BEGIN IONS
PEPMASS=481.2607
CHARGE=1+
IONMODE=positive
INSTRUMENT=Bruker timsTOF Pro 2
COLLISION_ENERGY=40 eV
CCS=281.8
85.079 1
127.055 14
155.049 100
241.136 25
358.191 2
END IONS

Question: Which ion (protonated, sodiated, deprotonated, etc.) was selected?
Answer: [2M+H]+
Question: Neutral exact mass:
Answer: 240.1263
Question: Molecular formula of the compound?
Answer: C15H16N2O
Question: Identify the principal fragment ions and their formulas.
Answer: 241.136 C15H17N2O+; 155.049 C11H7O+; 127.055 C10H7+
Question: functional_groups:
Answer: amide, secondary amine, benzene ring, piperazine
Question: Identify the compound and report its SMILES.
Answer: O=C(c1ccc2ccccc2c1)N1CCNCC1
